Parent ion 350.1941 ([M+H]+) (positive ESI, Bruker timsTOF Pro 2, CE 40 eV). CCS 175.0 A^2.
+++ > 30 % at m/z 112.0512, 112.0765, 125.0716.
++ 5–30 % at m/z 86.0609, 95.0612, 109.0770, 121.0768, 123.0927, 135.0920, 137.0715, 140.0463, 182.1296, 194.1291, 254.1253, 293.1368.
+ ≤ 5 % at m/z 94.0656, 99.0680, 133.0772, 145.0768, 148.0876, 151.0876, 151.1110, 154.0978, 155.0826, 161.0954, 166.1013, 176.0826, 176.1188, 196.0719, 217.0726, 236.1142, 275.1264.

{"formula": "C15H23N7O3", "groups": "amide; tertiary amine; morpholine; pyrazole", "smiles": "C(C(=O)NCC1OCCN(C)C1c1ccnn1C)n1ncn(C)c1=O"}
